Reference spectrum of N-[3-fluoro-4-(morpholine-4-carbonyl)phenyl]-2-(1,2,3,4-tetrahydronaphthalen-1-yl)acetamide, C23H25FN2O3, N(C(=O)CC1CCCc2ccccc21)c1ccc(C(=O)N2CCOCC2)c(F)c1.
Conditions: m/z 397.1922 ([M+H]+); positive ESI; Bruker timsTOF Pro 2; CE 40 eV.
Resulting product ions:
above 30% of base peak: [138.036]
5-30%: [131.086	310.125]
below 5%: [110.041	180.046]
Collision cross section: 199.2
